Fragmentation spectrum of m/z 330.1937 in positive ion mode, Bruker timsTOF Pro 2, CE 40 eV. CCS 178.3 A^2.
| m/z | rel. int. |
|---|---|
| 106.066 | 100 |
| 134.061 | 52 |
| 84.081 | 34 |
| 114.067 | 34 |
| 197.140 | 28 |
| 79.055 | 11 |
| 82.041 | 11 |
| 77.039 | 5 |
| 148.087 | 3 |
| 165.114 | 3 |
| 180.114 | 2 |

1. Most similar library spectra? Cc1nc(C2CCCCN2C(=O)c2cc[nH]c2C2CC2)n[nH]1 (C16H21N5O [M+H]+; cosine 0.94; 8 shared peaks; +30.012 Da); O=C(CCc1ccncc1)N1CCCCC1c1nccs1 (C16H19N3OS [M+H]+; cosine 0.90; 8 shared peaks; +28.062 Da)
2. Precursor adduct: [M+H]+
3. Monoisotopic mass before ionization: 329.1852
4. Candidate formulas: C17H23N5O2 (+3.8 ppm), C12H29FN3O4P (-4.7 ppm), C14H27N5O2S (-6.4 ppm); 25 CHNOPSFCl formulas within 10 ppm
5. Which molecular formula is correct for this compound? C17H23N5O2
6. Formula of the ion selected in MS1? C17H24N5O2+
7. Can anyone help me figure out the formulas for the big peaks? 134.061 C8H8NO+, 106.066 C7H8N+, 84.081 C5H10N+
8. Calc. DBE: 9
9. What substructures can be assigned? amide; methoxy; piperidine
10. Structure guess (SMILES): COCc1n[nH]c(C2CCCCN2C(=O)c2cc[nH]c2C2CC2)n1
